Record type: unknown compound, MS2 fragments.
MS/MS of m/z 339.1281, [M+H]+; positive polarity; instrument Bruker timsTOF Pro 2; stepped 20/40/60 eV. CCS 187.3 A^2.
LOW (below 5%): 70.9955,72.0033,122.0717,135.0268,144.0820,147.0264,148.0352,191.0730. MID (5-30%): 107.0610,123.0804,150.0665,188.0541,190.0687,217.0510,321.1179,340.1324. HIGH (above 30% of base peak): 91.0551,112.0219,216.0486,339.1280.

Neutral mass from [M+H]+: 339.1281 - 1.0073 = 338.1208 Da.
How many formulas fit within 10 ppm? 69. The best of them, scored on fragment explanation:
C15H19FN4O2S -1.3 ppm, 90%
C18H18N4OS +2.0 ppm, 94%
C16H23N2O2PS -2.8 ppm, 83%
Note: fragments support C18H18N4OS best. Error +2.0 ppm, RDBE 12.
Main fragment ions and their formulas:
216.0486 C12H10NOS+, loss of C6H9N3
190.0687 C11H12NS+, loss of C7H7N3O
188.0541 C11H10NS+, loss of C7H9N3O
112.0219 C5H6NS+, loss of C13H13N3O
91.0551 C7H7+, loss of C11H12N4OS; benzyl/tropylium
Fragment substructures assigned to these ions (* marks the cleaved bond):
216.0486 *C(=O)c1sc(Cc2ccccc2)nc1C
190.0687 *c1sc(Cc2ccccc2)nc1C
188.0541 *c1sc(Cc2ccccc2)nc1C
112.0219 *Cc1nc(C)c(*)s1
All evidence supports C18H18N4OS with the connectivity Cc1nccc(CNC(=O)c2sc(Cc3ccccc3)nc2C)n1.
